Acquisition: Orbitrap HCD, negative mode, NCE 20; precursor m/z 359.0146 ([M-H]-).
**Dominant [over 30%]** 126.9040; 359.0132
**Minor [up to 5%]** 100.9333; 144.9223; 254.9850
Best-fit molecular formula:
C14H17IO3
Identify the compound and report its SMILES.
C1(C(c2ccc(I)c(O)c2)C(C)C(=O)OC)CC1
Name:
methyl (2S,3R)-3-cyclopropyl-3-(3-hydroxy-4-iodophenyl)-2-methylpropanoate
